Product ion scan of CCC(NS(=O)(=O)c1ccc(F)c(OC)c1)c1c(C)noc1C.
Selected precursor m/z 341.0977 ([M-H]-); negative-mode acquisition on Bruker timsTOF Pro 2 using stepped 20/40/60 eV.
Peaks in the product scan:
- Tall [>30%]: 188.9902 [C6H4FNO3S-] 204.0136 [C7H7FNO3S-]
- Medium [5-30%]: 125.0288 341.0985 [C15H18FN2O4S-]
- Short [<5%]: 110.0181 [C6H3FO-] 126.0127
Collision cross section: 172.0
